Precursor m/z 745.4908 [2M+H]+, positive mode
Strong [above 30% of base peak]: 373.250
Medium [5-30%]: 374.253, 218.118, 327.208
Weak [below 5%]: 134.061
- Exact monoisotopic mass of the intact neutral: 372.2413
- Based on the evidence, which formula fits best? C22H32N2O3
- SMILES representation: CCOC1CC2(CCN(C(=O)c3ccc(NC(=O)CC(C)C)c(C)c3)C2)C1
- Instrument: Bruker timsTOF Pro 2
- Which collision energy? 20/40/60 eV combined
- Collision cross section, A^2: 287.4
